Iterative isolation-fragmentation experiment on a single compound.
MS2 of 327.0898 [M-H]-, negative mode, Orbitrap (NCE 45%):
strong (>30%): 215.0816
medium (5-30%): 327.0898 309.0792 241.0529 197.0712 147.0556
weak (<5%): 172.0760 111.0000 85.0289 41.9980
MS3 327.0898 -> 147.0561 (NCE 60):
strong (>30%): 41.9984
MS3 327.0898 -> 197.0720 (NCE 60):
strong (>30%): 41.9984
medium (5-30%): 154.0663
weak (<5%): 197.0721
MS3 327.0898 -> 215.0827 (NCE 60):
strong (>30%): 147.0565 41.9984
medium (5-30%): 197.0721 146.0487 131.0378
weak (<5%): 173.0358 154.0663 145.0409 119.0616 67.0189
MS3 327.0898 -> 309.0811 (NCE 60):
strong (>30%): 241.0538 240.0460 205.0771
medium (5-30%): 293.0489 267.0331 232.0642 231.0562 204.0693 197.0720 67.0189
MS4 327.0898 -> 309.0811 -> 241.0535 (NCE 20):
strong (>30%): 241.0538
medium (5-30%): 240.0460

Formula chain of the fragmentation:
C18H16ClN2O2- -(C10H9ClO)-> C8H7N2O-
C18H16ClN2O2- -(C6H7ClO)-> C12H9N2O-
C18H16ClN2O2- -(C6H5Cl)-> C12H11N2O2-
C18H16ClN2O2- -(H2O)-> C18H14ClN2O- -(C4H4O)-> C14H10ClN2-
{"formula": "C18H17ClN2O2", "smiles": "c1cc(Cl)cc(C(=O)Nc2cccc(NC(=O)C3CC3)c2C)c1"}
